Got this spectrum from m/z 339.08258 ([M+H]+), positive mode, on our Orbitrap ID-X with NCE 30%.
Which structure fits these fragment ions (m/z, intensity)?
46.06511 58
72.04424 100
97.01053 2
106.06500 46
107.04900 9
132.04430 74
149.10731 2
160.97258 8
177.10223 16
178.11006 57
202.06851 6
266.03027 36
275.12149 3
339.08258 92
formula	C15H18N2O3S2
smiles	Cc1ccc(S(=O)(=O)Nc2ccc(CC(=O)N(C)C)cc2)s1
